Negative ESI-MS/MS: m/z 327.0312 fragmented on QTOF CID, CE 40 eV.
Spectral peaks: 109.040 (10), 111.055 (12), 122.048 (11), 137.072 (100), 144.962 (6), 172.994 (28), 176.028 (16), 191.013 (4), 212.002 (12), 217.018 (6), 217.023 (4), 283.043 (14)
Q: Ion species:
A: [M-H]-
Q: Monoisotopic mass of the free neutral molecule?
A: 328.0381
Q: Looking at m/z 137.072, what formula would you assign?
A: C7H9N2O-
Q: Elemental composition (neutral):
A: C14H14Cl2N2O3
Q: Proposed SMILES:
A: CC(c1ccc(Cl)c(Cl)c1)N(C)Cc1nc(C(=O)O)co1
